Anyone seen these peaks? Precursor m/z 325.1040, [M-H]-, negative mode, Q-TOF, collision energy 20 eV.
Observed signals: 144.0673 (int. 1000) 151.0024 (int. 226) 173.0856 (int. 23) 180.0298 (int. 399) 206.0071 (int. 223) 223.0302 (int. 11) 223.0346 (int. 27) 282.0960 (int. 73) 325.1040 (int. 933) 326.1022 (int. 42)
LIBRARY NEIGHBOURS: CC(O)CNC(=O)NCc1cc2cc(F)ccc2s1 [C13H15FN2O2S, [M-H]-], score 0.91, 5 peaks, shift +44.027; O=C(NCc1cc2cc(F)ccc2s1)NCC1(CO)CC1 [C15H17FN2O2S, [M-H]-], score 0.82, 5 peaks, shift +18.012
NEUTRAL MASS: 326.1100
CANDIDATE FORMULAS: C15H19FN2O3S (+3.8 ppm), C15H14N6O3 (-4.5 ppm), C9H19ClF4N4O2 (-6.1 ppm), C14H18F4O4 (-8.7 ppm); 66 CHNOPSFCl formulas within 10 ppm
FORMULA: C15H19FN2O3S
FRAGMENTS: 180.0298 C9H7FNS-, 151.0024 C8H4FS-, 144.0673 C6H10NO3-
SMILES: COCCC(CO)NC(=O)NCc1cc2cc(F)ccc2s1
